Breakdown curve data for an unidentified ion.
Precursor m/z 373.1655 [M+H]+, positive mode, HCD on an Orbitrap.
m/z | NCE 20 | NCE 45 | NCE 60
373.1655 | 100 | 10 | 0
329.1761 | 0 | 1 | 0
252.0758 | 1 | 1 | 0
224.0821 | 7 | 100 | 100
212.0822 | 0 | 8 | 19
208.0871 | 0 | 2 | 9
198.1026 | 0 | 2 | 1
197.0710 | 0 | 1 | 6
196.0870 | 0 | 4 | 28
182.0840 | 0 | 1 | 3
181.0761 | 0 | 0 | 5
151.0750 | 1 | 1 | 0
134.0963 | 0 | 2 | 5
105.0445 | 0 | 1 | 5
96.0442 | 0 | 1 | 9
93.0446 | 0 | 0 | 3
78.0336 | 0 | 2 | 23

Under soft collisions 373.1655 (C22H21N4O2+) leads; under hard collisions 224.0821 (C13H10N3O+) leads.
Fragments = 224.0821 C13H10N3O+, 212.0822 C12H10N3O+, 196.0870 C12H10N3+
Formula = C22H20N4O2
Smiles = Cc1cccc(NC(=O)Cn2c(=O)n(-c3ccccc3)c3ncccc32)c1C
